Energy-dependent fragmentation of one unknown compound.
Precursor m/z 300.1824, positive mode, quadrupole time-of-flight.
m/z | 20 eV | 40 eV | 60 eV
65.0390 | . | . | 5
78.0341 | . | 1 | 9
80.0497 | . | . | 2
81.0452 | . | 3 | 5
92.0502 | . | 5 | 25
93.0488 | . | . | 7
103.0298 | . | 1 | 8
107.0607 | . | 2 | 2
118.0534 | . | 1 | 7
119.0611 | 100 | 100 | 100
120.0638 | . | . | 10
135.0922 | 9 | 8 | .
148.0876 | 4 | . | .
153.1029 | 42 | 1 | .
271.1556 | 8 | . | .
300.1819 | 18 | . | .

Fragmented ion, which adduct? [M+H]+. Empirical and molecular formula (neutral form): C16H21N5O. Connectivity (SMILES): Cn1cc(CNCC2CCCOC2c2ccn[nH]2)cc1C#N.
